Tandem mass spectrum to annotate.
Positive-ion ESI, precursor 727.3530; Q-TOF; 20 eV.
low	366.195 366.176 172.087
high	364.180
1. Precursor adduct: [2M+H]+
2. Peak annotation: 364.180 C17H26N5O2S+
3. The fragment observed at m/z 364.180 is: C17H26N5O2S+
4. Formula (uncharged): C17H25N5O2S
5. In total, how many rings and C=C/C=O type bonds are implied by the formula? 8
6. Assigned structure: CC(c1ccc(-n2cncn2)cc1)N(C)S(=O)(=O)N1CCCCCC1
